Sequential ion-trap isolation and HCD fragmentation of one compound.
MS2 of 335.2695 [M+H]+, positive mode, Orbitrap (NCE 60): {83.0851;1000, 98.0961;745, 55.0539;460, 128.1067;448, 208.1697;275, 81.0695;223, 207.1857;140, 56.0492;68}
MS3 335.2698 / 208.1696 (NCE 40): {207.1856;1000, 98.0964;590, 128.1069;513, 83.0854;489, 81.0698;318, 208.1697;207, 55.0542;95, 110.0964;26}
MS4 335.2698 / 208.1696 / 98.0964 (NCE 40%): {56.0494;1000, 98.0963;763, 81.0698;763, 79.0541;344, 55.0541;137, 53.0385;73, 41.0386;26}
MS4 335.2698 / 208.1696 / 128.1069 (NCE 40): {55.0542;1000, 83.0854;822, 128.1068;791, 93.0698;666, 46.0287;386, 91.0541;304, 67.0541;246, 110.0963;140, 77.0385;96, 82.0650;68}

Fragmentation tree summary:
C20H35N2O2+, minus C7H13NO gives C13H22NO+, minus C7H10O gives C6H12N+
C20H35N2O2+, minus C7H13NO gives C13H22NO+, minus C6H8 gives C7H14NO+
- Neutral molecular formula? C20H34N2O2
- What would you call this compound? N-{2-[(cyclohexylcarbonyl)amino]cyclohexyl}cyclohexanecarboxamide
- Give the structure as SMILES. O=C(NC1CCCCC1NC(=O)C1CCCCC1)C1CCCCC1
